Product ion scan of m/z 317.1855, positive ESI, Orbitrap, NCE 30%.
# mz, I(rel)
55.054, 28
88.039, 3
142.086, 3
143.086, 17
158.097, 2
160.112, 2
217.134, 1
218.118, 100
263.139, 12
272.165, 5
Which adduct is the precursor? [M+H]+. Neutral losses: CH3NO (formamide (or NH3 + CO)) to 272.165. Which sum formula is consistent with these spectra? C18H24N2O3. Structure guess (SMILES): NC(=O)C1(c2ccccc2)CCN(C(=O)COCC2CC2)CC1. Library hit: 1-[2-(cyclopropylmethoxy)acetyl]-4-phenylpiperidine-4-carboxamide.
